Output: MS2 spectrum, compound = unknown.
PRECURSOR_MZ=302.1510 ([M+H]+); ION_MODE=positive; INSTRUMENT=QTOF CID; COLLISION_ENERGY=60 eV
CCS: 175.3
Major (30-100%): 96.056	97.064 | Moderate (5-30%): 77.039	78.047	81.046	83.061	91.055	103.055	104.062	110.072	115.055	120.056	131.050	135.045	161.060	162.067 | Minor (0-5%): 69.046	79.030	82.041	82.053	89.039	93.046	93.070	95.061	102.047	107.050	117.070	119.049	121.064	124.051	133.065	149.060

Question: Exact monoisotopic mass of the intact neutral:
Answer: 301.1426
Question: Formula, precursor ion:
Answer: C16H20N3O3+
Question: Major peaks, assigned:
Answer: 104.062 C8H8+, 97.064 C6H9O+, 96.056 C4H6N3+
Question: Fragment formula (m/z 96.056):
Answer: C4H6N3+
Question: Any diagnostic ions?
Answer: 91.055 = benzyl/tropylium, 77.039 = phenyl
Question: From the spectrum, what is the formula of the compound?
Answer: C16H19N3O3
Question: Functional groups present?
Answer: amide, methoxy, benzene ring, pyrazole
Question: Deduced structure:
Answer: c1(OCC(=O)Nc2ccn(C)n2)ccc(CC=C)cc1OC
